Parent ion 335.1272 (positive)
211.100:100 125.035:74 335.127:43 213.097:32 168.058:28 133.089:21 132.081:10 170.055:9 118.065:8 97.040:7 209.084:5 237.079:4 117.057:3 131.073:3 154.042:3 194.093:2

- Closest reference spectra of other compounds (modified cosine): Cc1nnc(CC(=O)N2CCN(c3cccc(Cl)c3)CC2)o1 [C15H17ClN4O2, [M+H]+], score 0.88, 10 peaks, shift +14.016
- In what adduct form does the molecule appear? [M+H]+
- Molecule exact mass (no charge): 334.1197
- Formulas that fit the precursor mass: C16H19ClN4O2 (+0.8 ppm), C8H23ClN6O4S (+2.8 ppm), C16H21F3O2S (-4.5 ppm); 75 CHNOPSFCl formulas within 10 ppm
- Which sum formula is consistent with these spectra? C16H19ClN4O2
- Can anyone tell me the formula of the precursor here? C16H20ClN4O2+
- Give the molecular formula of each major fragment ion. 211.100 C11H16ClN2+, 168.058 C9H11ClN+, 125.035 C5H5N2O2+
- Proposed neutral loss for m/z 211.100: C5H4N2O2
- Any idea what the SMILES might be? Cc1c(Cl)cccc1N1CCN(C(=O)c2c[nH]c(=O)n2C)CC1
- Instrument: Bruker timsTOF Pro 2
- Which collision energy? 20/40/60 eV combined
- Collision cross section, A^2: 181.4
